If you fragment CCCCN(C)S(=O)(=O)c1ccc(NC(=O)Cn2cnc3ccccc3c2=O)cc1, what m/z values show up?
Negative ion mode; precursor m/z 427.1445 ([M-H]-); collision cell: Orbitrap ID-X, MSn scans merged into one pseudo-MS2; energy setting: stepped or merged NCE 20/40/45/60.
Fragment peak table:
strong (>30%): 145.0406 159.0560
medium (5-30%): 41.9984 91.0428 107.0377 155.0045 241.1013 427.1447
weak (<5%): 92.0503 117.0459 131.0613 277.0852
